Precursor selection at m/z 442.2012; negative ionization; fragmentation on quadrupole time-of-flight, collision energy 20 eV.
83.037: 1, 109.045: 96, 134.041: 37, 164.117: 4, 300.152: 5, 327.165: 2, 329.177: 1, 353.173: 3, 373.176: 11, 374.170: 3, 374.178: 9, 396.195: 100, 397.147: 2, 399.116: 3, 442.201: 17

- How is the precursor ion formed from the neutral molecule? [M+HCOO]-
- Give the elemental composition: C20H24FN7O
- What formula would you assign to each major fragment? 396.195 C20H23FN7O-, 300.152 C17H19FN3O-, 134.041 C8H5FN-, 109.045 C7H6F-
- List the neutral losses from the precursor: CH2O2 (formic acid from the adduct) to 396.195
- Count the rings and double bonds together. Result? 12
- Which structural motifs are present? amide; benzene ring; pyrrolidine; pyrazole; aryl fluoride
- Translate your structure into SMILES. Cc1nnnn1C(Cc1ccc(F)cc1)C(=O)N1CCC(Cc2cnn(C)c2)C1
